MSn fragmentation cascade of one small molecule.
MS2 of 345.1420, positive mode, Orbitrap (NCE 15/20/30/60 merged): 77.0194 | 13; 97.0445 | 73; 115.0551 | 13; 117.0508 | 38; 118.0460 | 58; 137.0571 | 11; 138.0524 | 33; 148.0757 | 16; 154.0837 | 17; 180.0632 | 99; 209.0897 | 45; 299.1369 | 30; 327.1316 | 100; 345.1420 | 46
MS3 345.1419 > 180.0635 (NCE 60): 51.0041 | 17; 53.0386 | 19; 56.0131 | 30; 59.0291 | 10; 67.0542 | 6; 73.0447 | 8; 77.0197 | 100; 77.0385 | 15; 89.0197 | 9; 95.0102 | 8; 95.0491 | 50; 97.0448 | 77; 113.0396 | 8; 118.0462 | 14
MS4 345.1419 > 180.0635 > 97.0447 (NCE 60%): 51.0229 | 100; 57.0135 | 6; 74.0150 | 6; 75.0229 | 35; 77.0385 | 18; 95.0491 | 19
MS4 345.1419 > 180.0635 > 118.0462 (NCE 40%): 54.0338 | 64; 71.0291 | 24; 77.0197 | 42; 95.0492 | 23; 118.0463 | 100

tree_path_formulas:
C16H20F3N2O3+ -(C9H11NO2)-> C7H9F3NO+ -(CH3F2NO)-> C6H6F+
C16H20F3N2O3+ -(C9H11NO2)-> C7H9F3NO+ -(C2H3FO)-> C5H6F2N+
Adduct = [M+H]+
Formula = C16H19F3N2O3
Smiles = O=C(O)C(CNC(=O)N1CCC(C(F)(F)F)CC1)c1ccccc1
